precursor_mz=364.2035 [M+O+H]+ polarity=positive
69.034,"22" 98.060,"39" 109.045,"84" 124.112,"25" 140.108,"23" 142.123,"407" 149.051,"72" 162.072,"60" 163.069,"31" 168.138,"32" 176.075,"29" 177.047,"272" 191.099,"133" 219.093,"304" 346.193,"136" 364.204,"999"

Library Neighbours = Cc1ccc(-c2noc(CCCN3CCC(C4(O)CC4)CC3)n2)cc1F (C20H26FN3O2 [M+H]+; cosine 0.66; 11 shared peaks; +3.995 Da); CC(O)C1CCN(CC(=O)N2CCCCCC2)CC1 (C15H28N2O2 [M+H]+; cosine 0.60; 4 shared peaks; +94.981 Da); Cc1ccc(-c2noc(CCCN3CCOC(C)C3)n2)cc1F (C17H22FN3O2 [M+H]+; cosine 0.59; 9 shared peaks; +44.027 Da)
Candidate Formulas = C12H26FN9S (-0.8 ppm), C10H28F2N7O2P (+0.8 ppm), C19H26FN3O2 (+1.2 ppm), C17H25F4N3 (+8.2 ppm); 27 CHNOPSFCl formulas within 10 ppm
Formula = C19H26FN3O2
Precursor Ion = C19H27FN3O3+
Fragments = 219.093 C12H12FN2O+; 177.047 C9H6FN2O+; 142.123 C8H16NO+
Rdbe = 8
Smiles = Cc1ccc(-c2noc(CCCN3CCCC(CO)CC3)n2)cc1F
Instrument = Bruker timsTOF Pro 2
Collision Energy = stepped 20/40/60 eV
Ccs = 188.2
